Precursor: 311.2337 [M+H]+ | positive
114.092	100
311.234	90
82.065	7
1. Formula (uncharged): C17H30N2O3
2. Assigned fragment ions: 114.092 C6H12NO+, 82.065 C5H8N+
3. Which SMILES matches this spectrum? COC1CC(C(=O)N2CCC(OC3CCCC3)CC2)N(C)C1
4. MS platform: Bruker timsTOF Pro 2
5. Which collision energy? 20 eV
6. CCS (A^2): 181.0
